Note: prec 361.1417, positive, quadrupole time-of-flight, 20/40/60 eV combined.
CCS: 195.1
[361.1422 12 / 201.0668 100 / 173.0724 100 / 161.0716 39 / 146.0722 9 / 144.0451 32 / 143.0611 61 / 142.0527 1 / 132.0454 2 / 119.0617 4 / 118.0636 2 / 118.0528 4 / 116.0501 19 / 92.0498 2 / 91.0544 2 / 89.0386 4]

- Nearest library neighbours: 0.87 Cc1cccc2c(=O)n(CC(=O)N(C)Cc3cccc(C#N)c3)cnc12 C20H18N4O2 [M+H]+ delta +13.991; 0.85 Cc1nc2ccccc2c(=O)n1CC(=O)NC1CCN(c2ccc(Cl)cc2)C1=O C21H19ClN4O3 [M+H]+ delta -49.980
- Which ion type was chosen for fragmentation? [M+H]+
- Calculate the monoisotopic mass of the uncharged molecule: 360.1335
- Possible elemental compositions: C19H16N6O2 (+2.6 ppm), C11H26ClFN6S2 (+3.1 ppm), C17H26Cl2N2O2 (-7.5 ppm), C12H23ClF2N4O4 (-8.8 ppm); 93 CHNOPSFCl formulas within 10 ppm
- Which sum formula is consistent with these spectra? C19H16N6O2
- MS2 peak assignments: 201.0668 C11H9N2O2+; 173.0724 C10H9N2O+; 161.0716 C9H9N2O+; 146.0722 C8H8N3+; 144.0451 C9H6NO+; 143.0611 C9H7N2+; 119.0617 C7H7N2+; 116.0501 C8H6N+
- What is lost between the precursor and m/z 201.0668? C8H8N4
- Canonical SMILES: Cc1cccc2c(=O)n(CC(=O)Nc3ccc(-n4cncn4)cc3)cnc12
